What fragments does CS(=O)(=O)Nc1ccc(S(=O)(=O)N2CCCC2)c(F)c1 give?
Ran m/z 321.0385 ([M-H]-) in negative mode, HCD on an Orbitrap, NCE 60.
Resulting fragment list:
• (63.962 6.2)
• (76.970 15.6)
• (78.985 4.2)
• (87.011 2.0)
• (88.019 5.1)
• (89.027 7.8)
• (108.025 4.5)
• (109.033 38.7)
• (112.020 3.9)
• (120.009 11.7)
• (125.028 2.6)
• (134.028 2.7)
• (140.015 11.4)
• (171.987 2.8)
• (172.995 11.1)
• (187.011 100.0)
• (203.006 4.5)
• (242.053 3.0)
• (243.061 2.7)
